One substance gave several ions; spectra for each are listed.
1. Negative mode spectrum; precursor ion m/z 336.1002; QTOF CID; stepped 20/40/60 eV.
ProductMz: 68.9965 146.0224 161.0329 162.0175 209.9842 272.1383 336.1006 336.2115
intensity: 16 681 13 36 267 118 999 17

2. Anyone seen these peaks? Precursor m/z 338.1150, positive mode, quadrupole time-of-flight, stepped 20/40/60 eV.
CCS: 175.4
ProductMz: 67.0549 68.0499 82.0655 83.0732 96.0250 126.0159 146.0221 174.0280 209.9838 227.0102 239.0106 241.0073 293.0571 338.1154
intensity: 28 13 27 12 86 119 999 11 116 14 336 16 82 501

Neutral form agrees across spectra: 337.1075 from 336.1002 as [M-H]-; 337.1077 from 338.1150 as [M+H]+.
1. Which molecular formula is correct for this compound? C13H18F3N3O2S
2. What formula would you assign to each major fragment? from the [M-H]- precursor, 209.9842 C6H3F3NO2S-; 146.0224 C6H3F3N-
3. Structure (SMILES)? CN(C)C(CNS(=O)(=O)c1ccc(C(F)(F)F)nc1)C1CC1
